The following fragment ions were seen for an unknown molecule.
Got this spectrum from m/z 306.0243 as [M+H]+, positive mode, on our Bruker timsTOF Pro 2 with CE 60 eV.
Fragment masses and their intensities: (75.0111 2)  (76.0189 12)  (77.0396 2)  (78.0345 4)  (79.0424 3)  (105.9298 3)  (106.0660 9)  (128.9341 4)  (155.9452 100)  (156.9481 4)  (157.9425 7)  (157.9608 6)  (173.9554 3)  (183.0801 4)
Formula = C13H12BrN3O
Name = 3-bromo-N-(3-ethylpyridin-2-yl)pyridine-2-carboxamide
Smiles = CCc1cccnc1NC(=O)c1ncccc1Br
